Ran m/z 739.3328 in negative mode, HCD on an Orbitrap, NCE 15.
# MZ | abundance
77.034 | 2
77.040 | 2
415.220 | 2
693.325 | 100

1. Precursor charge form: [M+HCOO]-
2. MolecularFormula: C33H43FN10O6
3. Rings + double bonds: 17
4. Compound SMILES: NC(=O)C(Cc1c[nH]c2ccccc12)NC(=O)CNC(=O)C(CCCN=C(N)N)NC(=O)C1CC(O)CN1C(=O)C(N)Cc1ccc(F)cc1
5. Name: Nemifitide
